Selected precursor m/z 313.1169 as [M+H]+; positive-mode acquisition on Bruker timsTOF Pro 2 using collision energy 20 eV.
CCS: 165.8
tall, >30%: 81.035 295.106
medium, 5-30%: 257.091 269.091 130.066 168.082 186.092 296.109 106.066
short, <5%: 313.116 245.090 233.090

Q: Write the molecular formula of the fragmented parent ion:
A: C15H16F3N2O2+
Q: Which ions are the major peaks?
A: 295.106 C15H14F3N2O+, 245.090 C11H12F3N2O+, 233.090 C10H12F3N2O+
Q: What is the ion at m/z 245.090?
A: C11H12F3N2O+
Q: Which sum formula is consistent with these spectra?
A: C15H15F3N2O2
Q: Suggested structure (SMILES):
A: O=C(CN(Cc1ccco1)c1ccccc1)NCC(F)(F)F
